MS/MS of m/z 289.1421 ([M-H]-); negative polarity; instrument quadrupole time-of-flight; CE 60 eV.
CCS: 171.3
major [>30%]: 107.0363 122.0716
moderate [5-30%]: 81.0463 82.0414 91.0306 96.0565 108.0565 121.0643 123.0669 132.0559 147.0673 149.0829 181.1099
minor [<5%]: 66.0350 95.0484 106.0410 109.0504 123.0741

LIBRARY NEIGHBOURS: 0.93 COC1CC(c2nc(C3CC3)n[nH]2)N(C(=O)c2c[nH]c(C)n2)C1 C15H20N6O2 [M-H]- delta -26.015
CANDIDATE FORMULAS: C13H18N6O2 (+0.9 ppm), C18H20F2O (+4.0 ppm), C8H18F4N6O (+5.4 ppm); 22 CHNOPSFCl formulas within 10 ppm
FORMULA: C13H18N6O2
SMILES: COC1CC(c2nc(C)n[nH]2)N(C(=O)c2cn[nH]c2C)C1
NAME: 5-[(2S,4R)-4-methoxy-1-(5-methyl-1H-pyrazole-4-carbonyl)pyrrolidin-2-yl]-3-methyl-1H-1,2,4-triazole
